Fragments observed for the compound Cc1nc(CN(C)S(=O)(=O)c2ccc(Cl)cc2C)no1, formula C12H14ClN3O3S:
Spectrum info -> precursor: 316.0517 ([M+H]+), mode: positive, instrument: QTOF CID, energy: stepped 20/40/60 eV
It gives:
productMz <- c(232.020, 188.978, 153.022, 125.016, 99.000, 89.039)
rel_int <- c(27, 53, 4, 100, 10, 18)
ion <- c("C9H11ClNO2S+", "C7H6ClO2S+", NA, "C7H6Cl+", NA, "C7H5+")
